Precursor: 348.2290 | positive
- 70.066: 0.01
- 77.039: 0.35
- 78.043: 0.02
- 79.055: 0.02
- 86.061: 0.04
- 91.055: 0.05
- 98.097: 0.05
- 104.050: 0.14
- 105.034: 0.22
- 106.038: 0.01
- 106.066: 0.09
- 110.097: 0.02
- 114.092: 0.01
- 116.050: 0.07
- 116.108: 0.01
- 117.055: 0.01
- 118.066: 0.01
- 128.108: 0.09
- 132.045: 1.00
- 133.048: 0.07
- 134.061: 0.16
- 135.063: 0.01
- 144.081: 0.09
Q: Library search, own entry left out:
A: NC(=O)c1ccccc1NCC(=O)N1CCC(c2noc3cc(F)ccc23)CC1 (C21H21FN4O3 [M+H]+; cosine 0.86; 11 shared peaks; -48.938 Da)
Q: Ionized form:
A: [M+H]+
Q: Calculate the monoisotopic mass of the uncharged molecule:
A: 347.2209
Q: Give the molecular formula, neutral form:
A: C19H29N3O3
Q: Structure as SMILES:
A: CCN(CC)C(=O)c1ccccc1NCC(=O)N1CC(C)OC(C)C1
Q: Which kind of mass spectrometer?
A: Bruker timsTOF Pro 2
Q: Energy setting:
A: 60 eV
Q: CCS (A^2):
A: 189.2
